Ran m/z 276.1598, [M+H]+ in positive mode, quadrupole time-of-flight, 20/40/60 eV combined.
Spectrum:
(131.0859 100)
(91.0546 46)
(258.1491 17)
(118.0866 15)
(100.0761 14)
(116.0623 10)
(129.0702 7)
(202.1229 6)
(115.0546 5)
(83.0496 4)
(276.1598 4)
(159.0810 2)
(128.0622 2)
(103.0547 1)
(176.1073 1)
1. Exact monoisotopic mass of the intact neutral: 275.1521
2. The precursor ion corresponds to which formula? C16H22NO3+
3. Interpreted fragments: 258.1491 C16H20NO2+; 202.1229 C13H16NO+; 131.0859 C10H11+; 129.0702 C10H9+; 118.0866 C5H12NO2+; 116.0623 C9H8+; 100.0761 C5H10NO+; 91.0546 C7H7+
4. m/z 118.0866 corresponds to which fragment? C5H12NO2+
5. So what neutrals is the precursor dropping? H2O (water) to 258.1491, C3H6O2 (C3H6O2 (methyl acetate or propionic acid)) to 202.1229
6. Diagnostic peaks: 91.0546 = benzyl/tropylium
7. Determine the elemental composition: C16H21NO3
8. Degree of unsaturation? 7
9. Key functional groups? carboxylic acid; amide; benzene ring
10. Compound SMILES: c12ccccc1CC(C(=O)NC(C)C(C)C(=O)O)CC2
